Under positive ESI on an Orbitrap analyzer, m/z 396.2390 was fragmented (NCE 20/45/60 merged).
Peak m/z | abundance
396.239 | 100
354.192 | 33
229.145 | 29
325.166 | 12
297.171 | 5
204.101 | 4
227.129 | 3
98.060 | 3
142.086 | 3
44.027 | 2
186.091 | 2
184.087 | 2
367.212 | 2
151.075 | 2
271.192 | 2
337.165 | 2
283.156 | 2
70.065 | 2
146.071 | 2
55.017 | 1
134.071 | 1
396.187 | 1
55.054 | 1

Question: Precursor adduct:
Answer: [M+H]+
Question: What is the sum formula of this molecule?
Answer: C22H29N5O2
Question: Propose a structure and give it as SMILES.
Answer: CC(C)n1c(N2CC3CN(C(=O)C4CCC(=O)NC4)CC3C2)nc2ccccc21
Question: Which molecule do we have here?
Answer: 5-{5-[1-(propan-2-yl)-1H-1,3-benzodiazol-2-yl]-octahydropyrrolo[3,4-c]pyrrole-2-carbonyl}piperidin-2-one
